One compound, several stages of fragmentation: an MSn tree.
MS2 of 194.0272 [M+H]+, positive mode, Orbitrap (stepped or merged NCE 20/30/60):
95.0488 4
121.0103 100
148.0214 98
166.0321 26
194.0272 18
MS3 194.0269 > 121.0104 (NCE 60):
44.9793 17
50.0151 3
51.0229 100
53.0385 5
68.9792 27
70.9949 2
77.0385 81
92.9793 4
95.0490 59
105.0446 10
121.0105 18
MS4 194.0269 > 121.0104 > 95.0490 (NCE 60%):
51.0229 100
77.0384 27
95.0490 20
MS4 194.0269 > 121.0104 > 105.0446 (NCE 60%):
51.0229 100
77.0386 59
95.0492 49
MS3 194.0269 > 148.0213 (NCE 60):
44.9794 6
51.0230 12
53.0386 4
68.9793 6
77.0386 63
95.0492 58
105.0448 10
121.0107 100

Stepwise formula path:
C9H8NO2S+ -(CH2O2)-> C8H6NS+
{"formula": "C9H7NO2S", "smiles": "C(=O)(O)Cc1nsc2ccccc12", "name": "1,2-Benzisothiazole-3-acetic acid"}
